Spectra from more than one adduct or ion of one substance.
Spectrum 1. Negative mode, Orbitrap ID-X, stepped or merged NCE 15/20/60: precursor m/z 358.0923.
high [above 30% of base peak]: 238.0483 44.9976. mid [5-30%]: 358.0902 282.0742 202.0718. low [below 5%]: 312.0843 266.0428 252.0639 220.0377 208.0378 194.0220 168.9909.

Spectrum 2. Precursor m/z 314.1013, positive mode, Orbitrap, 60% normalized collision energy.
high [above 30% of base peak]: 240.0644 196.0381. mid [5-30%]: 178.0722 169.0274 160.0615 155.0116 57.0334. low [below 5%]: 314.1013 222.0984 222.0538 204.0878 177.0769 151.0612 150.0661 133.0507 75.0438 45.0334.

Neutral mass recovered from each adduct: 313.0941 from 358.0923 as [M+HCOO]-; 313.0940 from 314.1013 as [M+H]+.
Composition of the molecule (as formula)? C12H16ClN5O3. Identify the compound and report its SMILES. n1c(N2CCOCC2)nc2n(CC(O)CO)cnc(Cl)c1-2.
